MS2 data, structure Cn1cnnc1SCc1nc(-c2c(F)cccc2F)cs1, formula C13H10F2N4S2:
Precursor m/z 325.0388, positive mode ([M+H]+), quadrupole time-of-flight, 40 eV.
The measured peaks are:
84.0556   2.6 (C3H6N3+), 170.0003   100.0, 171.9961   4.4, 210.0190   22.7 (C10H6F2NS+), 241.9909   5.1 (C10H6F2NS2+)
CCS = 164.8
